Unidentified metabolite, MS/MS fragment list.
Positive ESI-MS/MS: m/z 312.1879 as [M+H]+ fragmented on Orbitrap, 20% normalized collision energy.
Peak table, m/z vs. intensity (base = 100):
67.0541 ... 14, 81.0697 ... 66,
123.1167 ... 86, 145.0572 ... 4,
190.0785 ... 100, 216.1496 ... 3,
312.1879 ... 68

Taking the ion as [M+H]+, the neutral mass is 312.1879 - 1.0073 = 311.1806 Da.
Taking C16H23F2N3O from the 11 candidates at 5 ppm (-0.9 ppm error, RDBE 6).
Explaining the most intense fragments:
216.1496 C13H18N3+, loss of C3H6F2O
190.0785 C7H10F2N3O+, loss of C9H14
145.0572 C6H7F2N2+, loss of C10H17NO
123.1167 C9H15+, loss of C7H9F2N3O
81.0697 C6H9+, loss of C10H15F2N3O
67.0541 C5H7+, loss of C11H17F2N3O
Product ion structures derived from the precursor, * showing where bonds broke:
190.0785 *NC(=O)Cn1nc(C(F)F)cc1C
145.0572 *Cn1nc(C(F)F)cc1C
123.1167 *C(C)C1CC2CCC1C2
81.0697 *CC1CCC(*)C1
These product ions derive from Cc1cc(C(F)F)nn1CC(=O)NC(C)C1CC2CCC1C2, molecular formula C16H23F2N3O.
